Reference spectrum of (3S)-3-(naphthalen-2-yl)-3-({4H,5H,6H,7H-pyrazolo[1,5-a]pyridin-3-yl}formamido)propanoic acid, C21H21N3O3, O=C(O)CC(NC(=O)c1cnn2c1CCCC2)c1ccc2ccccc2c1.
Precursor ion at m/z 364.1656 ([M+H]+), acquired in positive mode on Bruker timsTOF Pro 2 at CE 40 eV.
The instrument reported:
+++ [over 30%]: 149.071 [C8H9N2O+]
++ [5 to 30%]: 129.070 [C10H9+] 157.065 166.098 [C8H12N3O+]
+ [up to 5%]: 123.092 [C7H11N2+]
Ion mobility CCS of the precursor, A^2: 193.2
